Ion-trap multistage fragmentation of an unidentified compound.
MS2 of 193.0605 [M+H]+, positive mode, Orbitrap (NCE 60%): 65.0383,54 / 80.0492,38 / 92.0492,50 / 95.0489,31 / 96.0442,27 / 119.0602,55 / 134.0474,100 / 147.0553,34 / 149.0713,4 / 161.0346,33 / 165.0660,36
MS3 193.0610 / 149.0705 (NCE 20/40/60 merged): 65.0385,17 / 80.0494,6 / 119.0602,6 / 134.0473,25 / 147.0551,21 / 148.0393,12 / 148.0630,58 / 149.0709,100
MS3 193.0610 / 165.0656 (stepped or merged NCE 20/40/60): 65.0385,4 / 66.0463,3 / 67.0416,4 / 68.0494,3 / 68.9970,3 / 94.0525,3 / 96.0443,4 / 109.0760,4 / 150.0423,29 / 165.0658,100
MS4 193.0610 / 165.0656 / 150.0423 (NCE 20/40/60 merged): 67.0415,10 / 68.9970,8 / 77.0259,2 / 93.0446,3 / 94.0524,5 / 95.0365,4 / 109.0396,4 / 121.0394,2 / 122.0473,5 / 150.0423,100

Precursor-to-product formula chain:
C9H9N2O3+, minus CO2 gives C8H9N2O+
C9H9N2O3+, minus CO gives C8H9N2O2+, minus CH3 gives C7H6N2O2+
{"formula": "C9H8N2O3", "smiles": "Cn1ncc2c(O)cc(C(=O)O)cc21"}
